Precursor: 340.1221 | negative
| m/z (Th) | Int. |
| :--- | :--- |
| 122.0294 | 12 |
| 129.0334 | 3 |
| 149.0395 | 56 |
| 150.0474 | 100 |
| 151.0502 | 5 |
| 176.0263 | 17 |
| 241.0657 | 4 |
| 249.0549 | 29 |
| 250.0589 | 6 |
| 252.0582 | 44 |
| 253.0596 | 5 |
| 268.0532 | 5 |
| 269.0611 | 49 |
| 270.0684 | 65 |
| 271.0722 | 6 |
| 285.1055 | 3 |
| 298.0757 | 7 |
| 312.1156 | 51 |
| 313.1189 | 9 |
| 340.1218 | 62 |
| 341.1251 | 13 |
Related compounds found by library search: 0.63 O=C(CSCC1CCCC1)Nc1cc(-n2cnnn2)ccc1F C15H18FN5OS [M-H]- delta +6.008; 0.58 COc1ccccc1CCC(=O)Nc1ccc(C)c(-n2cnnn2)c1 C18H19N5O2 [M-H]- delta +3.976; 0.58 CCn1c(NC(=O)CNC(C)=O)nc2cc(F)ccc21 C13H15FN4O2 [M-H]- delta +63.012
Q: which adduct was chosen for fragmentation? [M-H]-
Elemental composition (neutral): C17H16FN5O2
Predicted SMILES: c1cccc(C(=O)Nc2cc(-n3cnnn3)ccc2F)c1OC(C)C
Instrument: Bruker timsTOF Pro 2
Which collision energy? 20 eV
Collision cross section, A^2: 181.2
